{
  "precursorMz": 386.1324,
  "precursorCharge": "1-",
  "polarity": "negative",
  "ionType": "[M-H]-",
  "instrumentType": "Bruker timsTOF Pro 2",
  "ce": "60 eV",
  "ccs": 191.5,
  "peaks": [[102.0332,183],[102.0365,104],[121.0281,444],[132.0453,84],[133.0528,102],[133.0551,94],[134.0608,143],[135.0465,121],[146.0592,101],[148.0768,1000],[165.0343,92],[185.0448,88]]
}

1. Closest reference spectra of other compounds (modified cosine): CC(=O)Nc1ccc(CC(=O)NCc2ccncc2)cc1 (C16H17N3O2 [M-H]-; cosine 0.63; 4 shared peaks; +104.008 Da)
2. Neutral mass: 387.1394
3. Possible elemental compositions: C20H19F2N3O3 (+0.6 ppm), C15H25F3NO5P (-6.6 ppm), C19H21N3O6 (-8.7 ppm); 110 CHNOPSFCl formulas within 10 ppm
4. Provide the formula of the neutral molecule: C20H19F2N3O3
5. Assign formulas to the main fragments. 148.0768 C9H10NO-; 121.0281 C7H5O2-; 102.0332 C7H4N-
6. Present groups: nitrile, urea, benzene ring, morpholine
7. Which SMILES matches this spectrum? N#Cc1cccc(CNC(=O)N2CCOC(c3cccc(OC(F)F)c3)C2)c1
